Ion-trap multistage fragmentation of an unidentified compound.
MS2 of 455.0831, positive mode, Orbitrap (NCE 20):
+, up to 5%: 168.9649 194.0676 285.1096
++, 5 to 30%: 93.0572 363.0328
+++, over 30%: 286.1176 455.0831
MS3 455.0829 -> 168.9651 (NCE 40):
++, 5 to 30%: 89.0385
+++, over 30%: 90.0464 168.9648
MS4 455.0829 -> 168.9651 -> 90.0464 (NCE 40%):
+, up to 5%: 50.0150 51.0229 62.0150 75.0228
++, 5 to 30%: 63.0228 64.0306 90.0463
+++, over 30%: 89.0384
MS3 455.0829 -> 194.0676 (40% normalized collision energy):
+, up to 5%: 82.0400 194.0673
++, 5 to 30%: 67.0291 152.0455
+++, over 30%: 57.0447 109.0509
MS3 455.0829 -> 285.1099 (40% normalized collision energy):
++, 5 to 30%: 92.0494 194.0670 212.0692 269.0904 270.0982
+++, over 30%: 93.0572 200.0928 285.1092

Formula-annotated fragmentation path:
C20H20BrN6O2+ -(C13H14N6O2)-> C7H6Br+ -(Br)-> C7H6+
C20H20BrN6O2+ -(C13H12BrN)-> C7H8N5O2+
C20H20BrN6O2+ -(C7H7Br)-> C13H13N6O2+
Q: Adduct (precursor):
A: [M+H]+
Q: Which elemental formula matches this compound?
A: C20H19BrN6O2
Q: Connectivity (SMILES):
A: c12c(=O)n(C)c(=O)n(C)c1nc(NCc1cccnc1)n2Cc1cccc(Br)c1
